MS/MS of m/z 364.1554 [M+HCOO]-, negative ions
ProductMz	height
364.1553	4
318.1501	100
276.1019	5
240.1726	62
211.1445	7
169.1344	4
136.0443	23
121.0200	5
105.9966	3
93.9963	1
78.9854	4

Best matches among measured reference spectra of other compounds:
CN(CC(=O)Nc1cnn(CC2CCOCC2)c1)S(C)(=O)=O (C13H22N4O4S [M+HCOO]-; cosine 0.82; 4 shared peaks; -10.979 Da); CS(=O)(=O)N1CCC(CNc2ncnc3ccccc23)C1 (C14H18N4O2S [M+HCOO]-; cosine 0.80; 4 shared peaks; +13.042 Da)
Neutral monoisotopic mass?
319.1566
Formula:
C13H25N3O4S
Main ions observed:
318.1501 C13H24N3O4S-; 276.1019 C10H18N3O4S-; 240.1726 C12H22N3O2-; 211.1445 C11H19N2O2-; 169.1344 C9H17N2O-; 136.0443 C4H10NO2S-; 121.0200 C3H7NO2S-; 78.9854 CH3O2S-
Best-matching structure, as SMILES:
CC(C)N(CCCNC(=O)C1CCC(=O)NC1)S(C)(=O)=O
Instrument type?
Bruker timsTOF Pro 2
Collision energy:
20/40/60 eV combined
CCS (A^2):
182.4
